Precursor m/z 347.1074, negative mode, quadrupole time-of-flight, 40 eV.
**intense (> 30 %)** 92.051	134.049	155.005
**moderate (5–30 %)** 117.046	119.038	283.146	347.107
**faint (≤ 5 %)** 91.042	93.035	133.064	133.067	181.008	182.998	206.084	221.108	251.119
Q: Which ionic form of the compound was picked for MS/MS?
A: [M-H]-
Q: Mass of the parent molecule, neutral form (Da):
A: 348.1144
Q: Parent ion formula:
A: C17H19N2O4S-
Q: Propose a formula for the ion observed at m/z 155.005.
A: C6H5NO2S-
Q: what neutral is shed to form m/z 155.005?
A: C11H14NO2
Q: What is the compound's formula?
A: C17H20N2O4S
Q: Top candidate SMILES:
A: c1(S(N)(=O)=O)ccc(C(=O)NC(C)(COC)c2ccccc2)cc1
